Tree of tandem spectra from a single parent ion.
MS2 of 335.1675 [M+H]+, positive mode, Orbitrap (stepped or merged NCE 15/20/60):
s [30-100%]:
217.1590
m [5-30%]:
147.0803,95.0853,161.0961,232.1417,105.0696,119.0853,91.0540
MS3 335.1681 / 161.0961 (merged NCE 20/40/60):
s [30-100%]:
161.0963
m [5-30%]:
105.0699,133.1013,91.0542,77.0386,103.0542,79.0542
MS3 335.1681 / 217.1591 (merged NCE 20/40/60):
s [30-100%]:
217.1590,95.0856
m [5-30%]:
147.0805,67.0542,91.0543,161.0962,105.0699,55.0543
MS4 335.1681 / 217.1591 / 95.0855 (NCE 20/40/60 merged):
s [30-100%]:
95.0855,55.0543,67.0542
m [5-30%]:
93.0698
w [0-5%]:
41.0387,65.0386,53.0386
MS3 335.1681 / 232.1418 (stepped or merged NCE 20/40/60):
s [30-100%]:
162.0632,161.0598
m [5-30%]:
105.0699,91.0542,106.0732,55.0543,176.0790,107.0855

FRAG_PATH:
C19H27O3S+, minus C8H14O2S gives C11H13O+
C19H27O3S+, minus C4H6O2S gives C15H21O+, minus C8H10O gives C7H11+
1. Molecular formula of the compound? C19H26O3S
2. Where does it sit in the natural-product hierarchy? Terpenoids; Sesquiterpenoids
3. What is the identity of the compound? Ues7BS5jmk
4. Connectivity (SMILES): CSC=CC(=O)OC1CCC2=CC(=O)C(=C(C)C)CC2(C)C1C
5. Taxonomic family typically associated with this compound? Asteraceae
